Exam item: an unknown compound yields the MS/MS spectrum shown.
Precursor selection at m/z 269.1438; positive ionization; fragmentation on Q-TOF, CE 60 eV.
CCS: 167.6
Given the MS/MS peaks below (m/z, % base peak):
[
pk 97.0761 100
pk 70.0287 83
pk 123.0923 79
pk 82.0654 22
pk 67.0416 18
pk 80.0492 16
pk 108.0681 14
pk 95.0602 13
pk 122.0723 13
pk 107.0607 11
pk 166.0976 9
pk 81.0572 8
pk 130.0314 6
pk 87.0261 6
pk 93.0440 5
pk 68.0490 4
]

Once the [M+H]+ adduct is accounted for, M = 269.1438 - 1.0073 = 268.1365 Da.
10 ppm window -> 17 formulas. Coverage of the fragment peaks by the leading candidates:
C12H20N4OS +2.8 ppm, 100%
C14H21ClN2O +8.5 ppm, 97%
C13H21N2O2P +9.2 ppm, 97%
Note: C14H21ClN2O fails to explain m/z 130.0314, but C12H20N4OS accounts for it as C5H8NOS+.
Most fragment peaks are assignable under C12H20N4OS, so it is kept (+2.8 ppm, RDBE 5).
Interpretation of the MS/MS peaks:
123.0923 C7H11N2+, loss of C5H10N2OS
97.0761 C5H9N2+, loss of C7H12N2OS
82.0654 C5H8N+, loss of C7H13N3OS
70.0287 C3H4NO+, loss of C9H17N3S
67.0416 C4H5N+, loss of C8H16N3OS
Give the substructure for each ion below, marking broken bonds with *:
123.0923 *C(C)c1cn(C)nc1C
97.0761 *c1cn(C)nc1C
70.0287 *C(=O)NC(*)C
Solution: N-[1-(1,3-dimethyl-1H-pyrazol-4-yl)ethyl]thiomorpholine-4-carboxamide (C12H20N4OS), SMILES Cc1nn(C)cc1C(C)NC(=O)N1CCSCC1.
